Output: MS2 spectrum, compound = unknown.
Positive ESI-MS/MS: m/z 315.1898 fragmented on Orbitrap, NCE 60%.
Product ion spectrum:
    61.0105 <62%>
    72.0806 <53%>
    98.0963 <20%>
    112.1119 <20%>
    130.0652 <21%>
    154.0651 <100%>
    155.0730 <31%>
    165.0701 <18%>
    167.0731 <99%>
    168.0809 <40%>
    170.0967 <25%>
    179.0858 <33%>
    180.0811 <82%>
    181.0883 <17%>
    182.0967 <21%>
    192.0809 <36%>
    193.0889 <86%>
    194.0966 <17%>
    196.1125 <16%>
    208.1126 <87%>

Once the [M+H]+ adduct is accounted for, M = 315.1898 - 1.0073 = 314.1825 Da.
Only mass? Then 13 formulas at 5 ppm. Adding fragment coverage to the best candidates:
C16H27FN2OS -0.9 ppm, 17%
C19H26N2S +2.7 ppm, 96%
C9H24F2N8S +4.0 ppm, 67%
C13H28F2N2O2S -4.6 ppm, 17%
Going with C19H26N2S here - most fragments fit it, +2.7 ppm off, RDBE 8.
Major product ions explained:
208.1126 C15H14N+, loss of C4H13NS
193.0889 C14H11N+, loss of C5H16NS
180.0811 C13H10N+, loss of C6H17NS
167.0731 C12H9N+, loss of C7H18NS
154.0651 C11H8N+, loss of C8H19NS
72.0806 C4H10N+, loss of C15H17NS
61.0105 C2H5S+, loss of C17H22N2
These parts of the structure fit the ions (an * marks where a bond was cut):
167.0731 *CC1c2cccc3[nH]cc(c23)CC1*
154.0651 *C1Cc2c[nH]c3cccc(c23)C1*
72.0806 *CN(*)CCC
Predicted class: Quinolines and derivatives / Indoloquinolines
Final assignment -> pergolide, C19H26N2S, CCCN1CC(CSC)CC2c3cccc4[nH]cc(c34)CC21
